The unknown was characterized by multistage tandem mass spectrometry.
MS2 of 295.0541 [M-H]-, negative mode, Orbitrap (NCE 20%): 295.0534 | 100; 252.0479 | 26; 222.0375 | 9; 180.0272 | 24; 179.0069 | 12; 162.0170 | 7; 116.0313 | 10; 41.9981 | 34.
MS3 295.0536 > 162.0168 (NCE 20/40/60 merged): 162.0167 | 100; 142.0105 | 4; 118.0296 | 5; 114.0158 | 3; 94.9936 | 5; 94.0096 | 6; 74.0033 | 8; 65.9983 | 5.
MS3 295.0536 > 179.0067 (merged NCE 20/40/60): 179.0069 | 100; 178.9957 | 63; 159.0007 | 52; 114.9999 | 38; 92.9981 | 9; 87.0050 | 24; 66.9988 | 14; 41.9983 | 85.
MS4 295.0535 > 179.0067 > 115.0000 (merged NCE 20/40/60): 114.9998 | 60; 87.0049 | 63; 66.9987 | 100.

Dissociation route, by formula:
C10H10F3N2O5- -(C2H9FO4)-> C8HF2N2O-
Which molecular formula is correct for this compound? C10H11F3N2O5. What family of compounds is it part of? Nucleosides, nucleotides, and analogues > Pyrimidine nucleosides > Pyrimidine 2-deoxyribonucleosides. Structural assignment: n1(C2CC(O)C(CO)O2)cc(C(F)(F)F)c(=O)[nH]c1=O. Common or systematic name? Trifluridine.
